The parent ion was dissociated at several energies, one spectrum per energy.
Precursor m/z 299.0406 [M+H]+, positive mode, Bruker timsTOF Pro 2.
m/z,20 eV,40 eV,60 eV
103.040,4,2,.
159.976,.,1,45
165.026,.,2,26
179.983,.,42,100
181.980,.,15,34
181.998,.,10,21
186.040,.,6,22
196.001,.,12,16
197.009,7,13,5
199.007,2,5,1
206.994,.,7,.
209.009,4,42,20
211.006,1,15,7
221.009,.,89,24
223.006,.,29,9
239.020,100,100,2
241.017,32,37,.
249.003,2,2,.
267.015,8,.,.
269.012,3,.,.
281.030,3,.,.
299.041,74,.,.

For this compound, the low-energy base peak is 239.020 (C8H7ClF3N2O+) and the high-energy base peak is 179.983 (C6H2ClF3N+).
Q: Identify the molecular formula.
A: C10H10ClF3N2O3
Q: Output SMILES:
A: COC(=O)C(O)CNc1ncc(C(F)(F)F)cc1Cl
Q: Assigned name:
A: methyl 3-{[3-chloro-5-(trifluoromethyl)pyridin-2-yl]amino}-2-hydroxypropanoate
